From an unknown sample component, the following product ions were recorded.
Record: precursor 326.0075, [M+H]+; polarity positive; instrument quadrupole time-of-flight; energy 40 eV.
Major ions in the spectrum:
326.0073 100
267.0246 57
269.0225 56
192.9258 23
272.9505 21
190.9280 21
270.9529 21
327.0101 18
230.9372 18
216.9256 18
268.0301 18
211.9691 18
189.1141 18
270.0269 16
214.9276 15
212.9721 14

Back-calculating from [M+H]+, 326.0075 - 1.0073 yields a neutral mass of 325.0002 Da.
Elemental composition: C11H12BrN5S, +1.7 ppm, RDBE 8.
Top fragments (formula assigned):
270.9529 C7H6BrN5S+, loss of C4H7
190.9280 C4H4BrN2S+, loss of C7H9N3
Note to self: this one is Brc1cnc(Sc2nnc3n2CCCCC3)nc1, C11H12BrN5S.
Closely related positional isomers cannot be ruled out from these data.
